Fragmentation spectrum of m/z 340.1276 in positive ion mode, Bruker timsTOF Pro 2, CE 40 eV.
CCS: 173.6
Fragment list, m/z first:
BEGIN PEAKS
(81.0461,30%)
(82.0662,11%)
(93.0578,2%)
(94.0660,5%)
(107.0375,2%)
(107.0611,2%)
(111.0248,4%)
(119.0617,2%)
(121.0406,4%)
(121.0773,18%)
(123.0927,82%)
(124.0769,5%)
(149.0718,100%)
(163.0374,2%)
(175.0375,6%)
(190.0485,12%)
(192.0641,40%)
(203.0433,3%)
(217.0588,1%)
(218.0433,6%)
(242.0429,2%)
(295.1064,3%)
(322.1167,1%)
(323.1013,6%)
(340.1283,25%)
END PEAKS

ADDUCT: [M+H]+
FORMULA: C16H16F3N3O2
SMILES: O=C(Nc1cccc(OCC(F)(F)F)c1)c1cnn2c1CCCC2
NAME: N-[3-(2,2,2-trifluoroethoxy)phenyl]-4H,5H,6H,7H-pyrazolo[1,5-a]pyridine-3-carboxamide
